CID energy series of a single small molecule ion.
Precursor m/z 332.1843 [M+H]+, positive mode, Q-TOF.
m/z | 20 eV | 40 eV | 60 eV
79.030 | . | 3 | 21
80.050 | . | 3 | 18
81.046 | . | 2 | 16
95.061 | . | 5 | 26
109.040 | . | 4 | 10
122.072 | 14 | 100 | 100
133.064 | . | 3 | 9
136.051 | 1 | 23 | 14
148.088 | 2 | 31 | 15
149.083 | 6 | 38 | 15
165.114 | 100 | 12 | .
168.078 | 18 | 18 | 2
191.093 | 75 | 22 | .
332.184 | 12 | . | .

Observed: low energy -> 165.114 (C8H13N4+) base peak; high energy -> 122.072 (C6H8N3+) base peak.
FRAGMENTS	191.093 C9H11N4O+; 168.078 C7H10N3O2+; 165.114 C8H13N4+; 149.083 C7H9N4+; 148.088 C8H10N3+; 136.051 C6H6N3O+; 122.072 C6H8N3+; 95.061 C5H7N2+
FORMULA	C15H21N7O2
SMILES	COCCn1cc(NC(=O)N2CCN(c3ncccn3)CC2)cn1
NAME	N-[1-(2-methoxyethyl)-1H-pyrazol-4-yl]-4-(pyrimidin-2-yl)piperazine-1-carboxamide
